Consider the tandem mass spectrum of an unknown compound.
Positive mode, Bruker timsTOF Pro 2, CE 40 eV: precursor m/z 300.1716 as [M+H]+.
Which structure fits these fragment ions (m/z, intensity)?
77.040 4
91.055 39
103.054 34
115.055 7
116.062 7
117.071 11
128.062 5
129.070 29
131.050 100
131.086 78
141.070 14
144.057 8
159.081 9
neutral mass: 299.1634
precursor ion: C17H22N3O2+
fragments: 131.086 C10H11+, 131.050 C9H7O+, 129.070 C10H9+, 103.054 C8H7+, 91.055 C7H7+
diagnostic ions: 91.055 = benzyl/tropylium, 77.040 = phenyl
formula: C17H21N3O2
rdbe: 9
groups: amide; urea; benzene ring; piperazine
smiles: O=C(c1ccccc1C1CCC1)N1CCN2C(=O)NCC2C1
